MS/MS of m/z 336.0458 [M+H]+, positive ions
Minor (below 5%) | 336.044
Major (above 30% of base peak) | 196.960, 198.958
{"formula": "C13H14BrN5O", "fragments": "196.960 C8H6BrO+", "groups": "amide, benzene ring, aryl bromide", "smiles": "Cc1ccc(C(=O)NCc2nnnn2C2CC2)c(Br)c1", "instrument": "Bruker timsTOF Pro 2", "collision_energy": "20 eV", "ccs": "167.4"}
